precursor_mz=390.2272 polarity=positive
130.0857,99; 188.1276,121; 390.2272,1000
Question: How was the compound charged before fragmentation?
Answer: [M]+
Question: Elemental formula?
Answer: C22H32NO5+
Question: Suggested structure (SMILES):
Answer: CCOC(=O)C[N+]1(C)CCC(OC(=O)C(O)(c2ccccc2)C2CCCC2)C1
Question: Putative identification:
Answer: Sofpironium
Question: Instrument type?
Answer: Orbitrap ID-X
Question: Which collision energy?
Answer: 20% (normalized)
